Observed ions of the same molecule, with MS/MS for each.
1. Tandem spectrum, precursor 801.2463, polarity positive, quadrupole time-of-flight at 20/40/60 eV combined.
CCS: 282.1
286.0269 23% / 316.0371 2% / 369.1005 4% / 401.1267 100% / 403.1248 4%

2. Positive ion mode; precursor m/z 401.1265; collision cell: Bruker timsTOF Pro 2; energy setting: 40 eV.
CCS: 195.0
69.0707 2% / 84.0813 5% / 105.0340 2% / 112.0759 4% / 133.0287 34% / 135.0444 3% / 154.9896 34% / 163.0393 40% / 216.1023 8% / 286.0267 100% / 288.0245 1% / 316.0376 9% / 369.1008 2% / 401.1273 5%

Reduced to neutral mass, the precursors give 400.1195 from 801.2463 as [2M+H]+, 400.1192 from 401.1265 as [M+H]+.
{"formula": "C21H21ClN2O4", "fragments": "from the [2M+H]+ precursor, 401.1267 C21H22ClN2O4+; 369.1005 C20H18ClN2O3+; 286.0269 C15H9ClNO3+", "smiles": "COC(=O)c1cccc(C(=O)Nc2ccc(C(=O)N3CCCCC3)c(Cl)c2)c1"}
